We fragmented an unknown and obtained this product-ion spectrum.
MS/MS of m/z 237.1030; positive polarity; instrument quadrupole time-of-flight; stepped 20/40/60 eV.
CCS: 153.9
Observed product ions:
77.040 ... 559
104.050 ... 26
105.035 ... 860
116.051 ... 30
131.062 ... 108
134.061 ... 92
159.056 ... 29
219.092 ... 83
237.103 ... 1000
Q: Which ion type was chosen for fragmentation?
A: [M+H]+
Q: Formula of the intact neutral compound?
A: C15H12N2O
Q: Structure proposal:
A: c1ccccc1C(=O)Nc1ccc2[nH]ccc2c1
Q: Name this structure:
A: N-(1H-indol-5-yl)benzamide
